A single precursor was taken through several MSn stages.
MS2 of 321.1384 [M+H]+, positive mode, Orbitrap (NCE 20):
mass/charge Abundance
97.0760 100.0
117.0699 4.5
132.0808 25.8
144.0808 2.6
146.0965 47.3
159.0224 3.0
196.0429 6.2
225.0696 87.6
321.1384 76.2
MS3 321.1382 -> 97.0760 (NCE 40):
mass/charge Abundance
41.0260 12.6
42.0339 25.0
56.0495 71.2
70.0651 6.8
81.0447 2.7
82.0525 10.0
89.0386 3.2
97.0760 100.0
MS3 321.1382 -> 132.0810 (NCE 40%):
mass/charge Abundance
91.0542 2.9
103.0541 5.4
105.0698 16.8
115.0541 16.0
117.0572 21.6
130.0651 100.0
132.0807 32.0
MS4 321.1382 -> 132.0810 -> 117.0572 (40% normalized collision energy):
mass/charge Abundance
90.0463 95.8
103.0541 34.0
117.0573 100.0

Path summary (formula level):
C15H21N4O2S+ -(C10H12N2O2S)-> C5H9N2+
C15H21N4O2S+ -(C6H11N3O2S)-> C9H10N+ -(CH3)-> C8H7N+
What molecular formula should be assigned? C15H20N4O2S. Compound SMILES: Cc1nn(C)cc1S(=O)(=O)NCC1Cc2ccccc2CN1.
